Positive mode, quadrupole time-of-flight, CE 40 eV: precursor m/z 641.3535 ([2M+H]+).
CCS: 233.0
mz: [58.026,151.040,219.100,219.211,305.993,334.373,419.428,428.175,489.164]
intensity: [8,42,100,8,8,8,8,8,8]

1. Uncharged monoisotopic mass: 320.1736
2. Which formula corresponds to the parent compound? C17H24N2O4
3. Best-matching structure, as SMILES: COc1ccc(C(=O)N(C)CCC(N)=O)c(OC2CCCC2)c1
